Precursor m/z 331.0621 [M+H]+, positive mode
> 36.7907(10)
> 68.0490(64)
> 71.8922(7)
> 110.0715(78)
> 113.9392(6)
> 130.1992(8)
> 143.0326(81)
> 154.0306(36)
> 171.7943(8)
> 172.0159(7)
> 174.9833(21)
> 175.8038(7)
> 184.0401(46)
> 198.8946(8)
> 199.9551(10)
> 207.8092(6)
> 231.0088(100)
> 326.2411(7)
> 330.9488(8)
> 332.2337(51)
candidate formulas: C9H9F2N8O2P (-1.8 ppm), C14H16Cl2N2O3 (+3.1 ppm), C19H16Cl2O (-9.1 ppm); 99 CHNOPSFCl formulas within 10 ppm
formula: C14H16Cl2N2O3
precursor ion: C14H17Cl2N2O3+
smiles: CC(=O)Nc1cc(Cl)c(NC(=O)COCC2CC2)c(Cl)c1
instrument: Bruker timsTOF Pro 2
collision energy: stepped 20/40/60 eV
ccs: 190.2
